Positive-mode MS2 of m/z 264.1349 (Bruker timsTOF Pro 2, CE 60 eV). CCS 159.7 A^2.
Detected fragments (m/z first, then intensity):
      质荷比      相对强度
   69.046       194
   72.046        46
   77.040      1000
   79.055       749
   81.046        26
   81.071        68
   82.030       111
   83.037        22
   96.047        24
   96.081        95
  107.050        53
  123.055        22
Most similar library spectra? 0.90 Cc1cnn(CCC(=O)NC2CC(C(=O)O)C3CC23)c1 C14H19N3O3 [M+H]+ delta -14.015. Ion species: [M+H]+. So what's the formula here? C13H17N3O3. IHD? 7. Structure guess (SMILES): C1(NC(=O)CCn2cccn2)CC2CC2(C(=O)O)C1.
